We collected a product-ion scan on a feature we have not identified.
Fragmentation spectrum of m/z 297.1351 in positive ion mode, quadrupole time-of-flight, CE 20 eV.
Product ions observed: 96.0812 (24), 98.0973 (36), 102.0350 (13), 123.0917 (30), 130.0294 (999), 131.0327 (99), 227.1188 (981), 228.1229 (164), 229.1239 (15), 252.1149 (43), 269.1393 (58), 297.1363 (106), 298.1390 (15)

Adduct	[M+H]+
Formula	C16H16N4O2
Groups	amide; nitrile; benzene ring
Smiles	C1CCC(c2ncon2)N(C(=O)c2ccc(C#N)cc2)CC1
Name	4-[2-(1,2,4-oxadiazol-3-yl)azepane-1-carbonyl]benzonitrile
